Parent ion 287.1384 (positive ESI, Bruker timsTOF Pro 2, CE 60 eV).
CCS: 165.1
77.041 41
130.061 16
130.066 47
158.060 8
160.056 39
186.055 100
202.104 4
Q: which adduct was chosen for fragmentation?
[M+H]+
Neutral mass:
286.1317
Formula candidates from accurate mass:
C16H18N2O3 (-2.2 ppm), C7H20FN6O3P (-2.6 ppm), C16H21ClF2 (+4.0 ppm), C11H21F3N2OS (-5.4 ppm); 27 CHNOPSFCl formulas within 10 ppm
Deduce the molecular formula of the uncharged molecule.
C16H18N2O3
Structure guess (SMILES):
COCC1CCN1C(=O)c1cnc2cc(C)ccc2c1O
Q: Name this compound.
3-[2-(methoxymethyl)azetidine-1-carbonyl]-7-methylquinolin-4-ol
